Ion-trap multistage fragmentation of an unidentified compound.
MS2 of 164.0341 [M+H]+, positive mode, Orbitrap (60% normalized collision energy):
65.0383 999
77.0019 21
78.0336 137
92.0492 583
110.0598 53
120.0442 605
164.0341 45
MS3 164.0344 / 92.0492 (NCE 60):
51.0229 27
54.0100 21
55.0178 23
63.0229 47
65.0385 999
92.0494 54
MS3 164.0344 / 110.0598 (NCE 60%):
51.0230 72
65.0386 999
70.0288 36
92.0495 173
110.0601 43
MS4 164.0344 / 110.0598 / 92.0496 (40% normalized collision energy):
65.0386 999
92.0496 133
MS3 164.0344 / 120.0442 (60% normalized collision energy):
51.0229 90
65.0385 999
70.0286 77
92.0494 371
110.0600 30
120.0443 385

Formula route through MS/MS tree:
C8H6NO3+, minus C2O3 gives C6H6N+
C8H6NO3+, minus CO2 gives C7H6NO+
Candidate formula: C8H5NO3
Elucidated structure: O=C(O)c1cc2cnccc2o1
